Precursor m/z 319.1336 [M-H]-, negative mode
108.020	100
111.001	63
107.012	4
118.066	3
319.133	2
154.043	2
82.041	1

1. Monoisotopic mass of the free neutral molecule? 320.1404
2. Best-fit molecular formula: C16H21ClN4O
3. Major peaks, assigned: 111.001 C6H4Cl-; 108.020 C4H2N3O-
4. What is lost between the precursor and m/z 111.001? C10H16N4O
5. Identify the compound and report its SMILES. CN(Cc1ccc(Cl)cc1)C(=O)Nc1ccnn1C(C)(C)C
6. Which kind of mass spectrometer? Bruker timsTOF Pro 2
7. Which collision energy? 40 eV
8. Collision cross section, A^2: 180.2
